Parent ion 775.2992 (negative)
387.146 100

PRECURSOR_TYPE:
[2M-H]-
Elemental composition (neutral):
C22H20N4O3
Number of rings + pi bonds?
15
Which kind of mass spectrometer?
Bruker timsTOF Pro 2
Collision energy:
40 eV
Collision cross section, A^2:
257.2
